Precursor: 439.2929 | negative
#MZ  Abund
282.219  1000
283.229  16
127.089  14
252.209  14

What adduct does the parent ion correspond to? [M+HCOO]-
Possible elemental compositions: C21H38N4O3 (+0.8 ppm), C19H43N2O4P (-3.4 ppm), C16H36F2N8O (-8.4 ppm); 21 CHNOPSFCl formulas within 10 ppm
Which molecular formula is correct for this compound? C21H38N4O3
In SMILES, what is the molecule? CC(C)C(CN1CCOCC1)NC(=O)C1CCCN(C(=O)NC2CCCC2)C1
Structure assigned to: N1-cyclopentyl-N3-[3-methyl-1-(morpholin-4-yl)butan-2-yl]piperidine-1,3-dicarboxamide
Instrument: Bruker timsTOF Pro 2
Collision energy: 40 eV
Collision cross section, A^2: 207.3
